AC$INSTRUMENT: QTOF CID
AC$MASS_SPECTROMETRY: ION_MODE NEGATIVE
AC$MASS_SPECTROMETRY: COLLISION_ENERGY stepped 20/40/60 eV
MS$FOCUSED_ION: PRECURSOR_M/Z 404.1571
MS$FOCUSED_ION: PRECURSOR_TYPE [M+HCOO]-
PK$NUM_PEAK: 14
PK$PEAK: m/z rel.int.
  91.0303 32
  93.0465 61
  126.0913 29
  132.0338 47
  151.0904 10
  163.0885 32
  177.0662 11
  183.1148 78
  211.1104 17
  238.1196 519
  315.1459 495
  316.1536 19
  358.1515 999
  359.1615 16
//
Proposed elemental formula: C17H21N5O4. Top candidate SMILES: CNC(=O)C12CCOCC1CN(C(=O)Cn1nc3ccccn3c1=O)C2.
